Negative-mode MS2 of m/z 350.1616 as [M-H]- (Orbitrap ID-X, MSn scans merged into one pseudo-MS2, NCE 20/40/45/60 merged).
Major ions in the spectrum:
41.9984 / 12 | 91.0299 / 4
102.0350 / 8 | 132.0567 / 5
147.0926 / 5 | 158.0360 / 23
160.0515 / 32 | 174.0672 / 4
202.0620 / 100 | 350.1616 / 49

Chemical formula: C19H21N5O2. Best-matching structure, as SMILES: Cc1ccc(-c2[nH]nc(NC(=O)c3ccc(NCC4CC4)nc3)c2C)o1. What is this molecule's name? 6-[(cyclopropylmethyl)amino]-N-[4-methyl-3-(5-methylfuran-2-yl)-1H-pyrazol-5-yl]pyridine-3-carboxamide.
